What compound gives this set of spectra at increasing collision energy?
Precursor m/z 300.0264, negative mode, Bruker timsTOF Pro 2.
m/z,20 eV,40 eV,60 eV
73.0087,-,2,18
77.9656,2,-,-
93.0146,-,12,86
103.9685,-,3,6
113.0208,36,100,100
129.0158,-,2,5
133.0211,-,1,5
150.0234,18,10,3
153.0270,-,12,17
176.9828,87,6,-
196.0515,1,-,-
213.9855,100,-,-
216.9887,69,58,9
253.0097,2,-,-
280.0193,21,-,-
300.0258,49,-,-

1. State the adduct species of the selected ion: [M-H]-
2. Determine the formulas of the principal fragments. 280.0193 C11H7FN3O3S-, 176.9828 C6H3F2O2S-, 113.0208 C6H3F2-, 93.0146 C6H2F-, 73.0087 C6H-
3. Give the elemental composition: C11H9F2N3O3S
4. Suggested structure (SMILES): O=S(=O)(Nc1nnc(C2CC2)o1)c1cccc(F)c1F
